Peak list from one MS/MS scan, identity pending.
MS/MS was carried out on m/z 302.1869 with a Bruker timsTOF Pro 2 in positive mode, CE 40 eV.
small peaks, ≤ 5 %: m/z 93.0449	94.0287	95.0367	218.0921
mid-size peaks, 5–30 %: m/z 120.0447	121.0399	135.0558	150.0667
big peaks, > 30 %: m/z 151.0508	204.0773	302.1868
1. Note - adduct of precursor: [M+H]+
2. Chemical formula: C17H23N3O2
3. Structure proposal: CCC(CC1CCCC1)c1nc(-c2ccncc2OC)no1
